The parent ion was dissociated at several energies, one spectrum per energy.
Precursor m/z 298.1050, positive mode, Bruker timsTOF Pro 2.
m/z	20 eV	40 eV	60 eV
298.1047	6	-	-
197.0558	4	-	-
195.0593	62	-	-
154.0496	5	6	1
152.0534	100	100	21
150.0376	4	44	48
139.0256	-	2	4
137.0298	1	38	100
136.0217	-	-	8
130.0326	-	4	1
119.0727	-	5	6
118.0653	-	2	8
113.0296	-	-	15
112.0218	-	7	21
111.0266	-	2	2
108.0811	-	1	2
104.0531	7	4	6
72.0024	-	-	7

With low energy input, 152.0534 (C8H10NS+) is the prominent product ion; with high energy input, 137.0298 (C7H7NS+) is.
Q: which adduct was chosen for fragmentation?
[M+H]+
Which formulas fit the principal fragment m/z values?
195.0593 C9H11N2OS+, 152.0534 C8H10NS+, 150.0376 C8H8NS+, 137.0298 C7H7NS+, 113.0296 C5H7NS+, 112.0218 C5H6NS+
Neutral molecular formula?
C13H19N3OS2
What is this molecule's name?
N-[cyclopropyl(4-methyl-1,3-thiazol-2-yl)methyl]thiomorpholine-4-carboxamide
Structure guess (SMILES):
Cc1csc(C(NC(=O)N2CCSCC2)C2CC2)n1
